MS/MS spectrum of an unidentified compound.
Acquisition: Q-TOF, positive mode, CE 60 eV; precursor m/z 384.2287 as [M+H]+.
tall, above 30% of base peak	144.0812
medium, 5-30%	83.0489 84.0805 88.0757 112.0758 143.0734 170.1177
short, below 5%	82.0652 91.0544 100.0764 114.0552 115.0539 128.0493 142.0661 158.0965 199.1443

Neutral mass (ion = [M+H]+): 384.2287 - 1.0073 = 383.2214 Da.
Taking C22H29N3O3 from the 48 candidates at 10 ppm (+1.4 ppm error, RDBE 10).
Which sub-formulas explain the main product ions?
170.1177 C9H16NO2+, loss of C13H14N2O
144.0812 C10H10N+, loss of C12H20N2O3
143.0734 C10H9N+, loss of C12H21N2O3
112.0758 C6H10NO+, loss of C16H20N2O2
84.0805 C5H10N+, loss of C17H20N2O3
Substructure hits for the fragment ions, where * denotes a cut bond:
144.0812 *Cc1c[nH]c2ccc(C)cc12
143.0734 *Cc1c[nH]c2ccc(C)cc12
84.0805 *C1CN(*)CC1C
So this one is rac-3-(5-methyl-1H-indol-3-yl)-1-[(3R,4R)-3-methyl-4-(morpholine-4-carbonyl)pyrrolidin-1-yl]propan-1-one, C22H29N3O3, with SMILES O=C(CCc1c[nH]c2ccc(C)cc12)N1CC(C)C(C(=O)N2CCOCC2)C1.
